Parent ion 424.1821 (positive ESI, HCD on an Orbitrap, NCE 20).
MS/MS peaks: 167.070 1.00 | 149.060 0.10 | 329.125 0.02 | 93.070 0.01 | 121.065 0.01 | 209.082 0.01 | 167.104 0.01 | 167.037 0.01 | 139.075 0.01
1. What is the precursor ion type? [M+NH4]+
2. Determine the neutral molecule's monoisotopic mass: 406.1475
3. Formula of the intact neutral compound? C17H26O11
4. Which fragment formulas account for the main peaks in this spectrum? 167.070 C9H11O3+, 149.060 C9H9O2+
5. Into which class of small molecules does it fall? Terpene glycosides
6. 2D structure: C1C(O)C2(O)C=COC(OC3OC(CO)C(O)C(O)C3O)C2C1(C)OC(C)=O
7. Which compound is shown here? 8-O-Acetylharpagide
